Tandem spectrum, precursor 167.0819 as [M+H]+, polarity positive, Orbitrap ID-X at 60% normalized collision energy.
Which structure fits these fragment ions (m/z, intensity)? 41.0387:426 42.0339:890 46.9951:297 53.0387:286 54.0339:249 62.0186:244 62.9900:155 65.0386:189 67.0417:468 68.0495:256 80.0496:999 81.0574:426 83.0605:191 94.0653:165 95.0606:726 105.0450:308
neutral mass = 166.0742
precursor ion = C8H11N2O2+
fragments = 105.0450 C6H5N2+, 95.0606 C5H7N2+, 83.0605 C4H7N2+, 41.0387 C3H5+
formula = C8H10N2O2
rdbe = 5
groups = carboxylic acid; pyrazole
smiles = Cn1ncc(C2CC2)c1C(=O)O
